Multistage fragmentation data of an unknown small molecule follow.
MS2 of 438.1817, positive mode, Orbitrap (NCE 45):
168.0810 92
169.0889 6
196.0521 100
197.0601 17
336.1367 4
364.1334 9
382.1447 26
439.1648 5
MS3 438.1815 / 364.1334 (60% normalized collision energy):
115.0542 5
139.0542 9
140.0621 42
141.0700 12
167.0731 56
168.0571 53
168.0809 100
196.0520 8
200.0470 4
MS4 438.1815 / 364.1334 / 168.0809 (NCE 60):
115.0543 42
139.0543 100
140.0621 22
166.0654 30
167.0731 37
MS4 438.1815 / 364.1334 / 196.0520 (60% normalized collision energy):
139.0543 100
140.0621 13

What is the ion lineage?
C27H24N3O3+, minus C2H6N2O gives C25H18NO2+, minus C13H8O2 gives C12H10N+
C27H24N3O3+, minus C2H6N2O gives C25H18NO2+, minus C12H10N gives C13H8O2+
1. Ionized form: [M+H]+
2. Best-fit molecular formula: C27H23N3O3
3. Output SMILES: c1cc(-c2ccc(OC(=O)N(C)Cc3cccc(-c4ccncc4)c3)cc2)ccc1C(N)=O
